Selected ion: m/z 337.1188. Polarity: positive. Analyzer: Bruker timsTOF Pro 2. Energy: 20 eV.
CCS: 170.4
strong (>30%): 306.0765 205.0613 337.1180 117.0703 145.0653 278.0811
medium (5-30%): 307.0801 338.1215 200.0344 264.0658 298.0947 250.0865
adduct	[M+H]+
formula	C19H16N2O4
smiles	C#CCOc1ccccc1CN(C)C(=O)c1ncoc1-c1ccco1
